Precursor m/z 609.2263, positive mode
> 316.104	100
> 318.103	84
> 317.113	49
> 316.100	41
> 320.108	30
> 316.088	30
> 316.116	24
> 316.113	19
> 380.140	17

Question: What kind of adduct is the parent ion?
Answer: [2M+Na]+
Question: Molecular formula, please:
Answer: C16H20ClNO2
Question: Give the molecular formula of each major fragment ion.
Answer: 316.104 C16H20ClNNaO2+
Question: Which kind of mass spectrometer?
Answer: Bruker timsTOF Pro 2
Question: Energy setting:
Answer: 40 eV
Question: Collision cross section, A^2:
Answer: 249.2
